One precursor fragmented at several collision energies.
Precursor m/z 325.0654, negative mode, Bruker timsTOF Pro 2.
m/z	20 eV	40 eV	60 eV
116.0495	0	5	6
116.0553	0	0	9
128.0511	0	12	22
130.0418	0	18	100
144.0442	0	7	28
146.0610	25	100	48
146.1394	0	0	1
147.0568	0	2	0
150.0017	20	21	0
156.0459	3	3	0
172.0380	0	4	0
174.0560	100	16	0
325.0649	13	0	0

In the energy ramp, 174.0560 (C10H8NO2-) starts as the base peak and 130.0418 (C9H6O-) ends as it.
adduct	[M-H]-
formula	C17H14N2O3S
smiles	o1cccc1-c1ncc(C(=O)NC2c3ccccc3CC2O)s1
